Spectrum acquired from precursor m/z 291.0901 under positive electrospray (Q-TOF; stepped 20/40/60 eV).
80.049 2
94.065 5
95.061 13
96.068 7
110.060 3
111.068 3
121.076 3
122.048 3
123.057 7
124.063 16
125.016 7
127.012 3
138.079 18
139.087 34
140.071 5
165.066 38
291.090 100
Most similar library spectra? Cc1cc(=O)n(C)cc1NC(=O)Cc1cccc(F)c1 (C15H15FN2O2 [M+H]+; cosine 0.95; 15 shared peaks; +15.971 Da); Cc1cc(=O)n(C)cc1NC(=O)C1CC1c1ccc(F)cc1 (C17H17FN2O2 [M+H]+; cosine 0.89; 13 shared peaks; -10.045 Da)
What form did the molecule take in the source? [M+H]+
From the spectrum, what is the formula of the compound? C15H15ClN2O2
Assigned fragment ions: 165.066 C8H9N2O2+; 139.087 C7H11N2O+; 138.079 C7H10N2O+; 124.063 C6H8N2O+; 95.061 C5H7N2+
List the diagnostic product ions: 125.016 = chlorobenzyl
Substructure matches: amide; benzene ring; pyridine; aryl chloride
Identify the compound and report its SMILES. Cc1cc(=O)n(C)cc1NC(=O)Cc1cccc(Cl)c1
